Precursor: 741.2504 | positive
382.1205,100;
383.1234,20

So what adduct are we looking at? [2M+Na]+
What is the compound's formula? C18H21N3O3S
Which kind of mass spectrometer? Bruker timsTOF Pro 2
CE: 20 eV
CCS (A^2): 268.5
